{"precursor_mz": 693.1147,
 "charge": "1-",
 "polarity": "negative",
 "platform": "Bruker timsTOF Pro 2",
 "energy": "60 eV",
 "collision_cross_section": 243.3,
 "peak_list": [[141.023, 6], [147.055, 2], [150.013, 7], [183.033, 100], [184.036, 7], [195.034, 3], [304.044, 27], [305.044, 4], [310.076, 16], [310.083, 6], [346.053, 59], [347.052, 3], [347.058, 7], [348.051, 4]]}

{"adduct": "[2M-H]-", "neutral_mass": "347.0608", "formula": "C15H14ClN5OS", "fragments": "346.053 C15H13ClN5OS-; 183.033 C8H8ClN2O-; 150.013 C6H4N3S-", "smiles": "Clc1ccc(NC(C)=O)cc1NCc1nc(-c2cccs2)n[nH]1"}
